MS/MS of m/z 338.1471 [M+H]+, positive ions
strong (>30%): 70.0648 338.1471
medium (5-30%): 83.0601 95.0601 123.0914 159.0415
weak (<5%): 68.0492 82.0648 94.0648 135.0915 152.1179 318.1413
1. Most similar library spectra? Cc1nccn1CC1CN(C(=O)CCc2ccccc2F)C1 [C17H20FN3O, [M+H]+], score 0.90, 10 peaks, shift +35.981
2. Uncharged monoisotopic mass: 337.1402
3. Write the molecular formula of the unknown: C17H18F3N3O
4. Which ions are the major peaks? 159.0415 C8H6F3+; 123.0914 C7H11N2+; 95.0601 C5H7N2+; 83.0601 C4H7N2+; 70.0648 C4H8N+
5. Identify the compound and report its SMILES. Cc1nccn1CC1CN(C(=O)Cc2cccc(C(F)(F)F)c2)C1
6. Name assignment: 1-{3-[(2-methyl-1H-imidazol-1-yl)methyl]azetidin-1-yl}-2-[3-(trifluoromethyl)phenyl]ethan-1-one
7. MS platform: Orbitrap ID-X
8. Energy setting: NCE 20/45/60 merged
